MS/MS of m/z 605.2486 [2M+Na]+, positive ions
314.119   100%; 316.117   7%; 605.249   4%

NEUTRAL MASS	291.1293
FORMULA	C16H21NO2S
FRAGMENTS	314.119 C16H21NNaO2S+
RDBE	7
INSTRUMENT	Bruker timsTOF Pro 2
COLLISION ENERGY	20 eV
CCS	244.9
